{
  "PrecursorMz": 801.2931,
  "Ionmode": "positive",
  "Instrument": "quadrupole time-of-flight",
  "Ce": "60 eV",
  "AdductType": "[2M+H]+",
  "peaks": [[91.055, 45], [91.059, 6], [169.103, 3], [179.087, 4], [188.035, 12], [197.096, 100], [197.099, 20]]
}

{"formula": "C24H20N2O4", "diagnostic_ions": "91.055 = benzyl/tropylium", "smiles": "COc1ccccc1C(NC(=O)c1ccc2c(c1)C(=O)N(C)C2=O)c1ccccc1"}
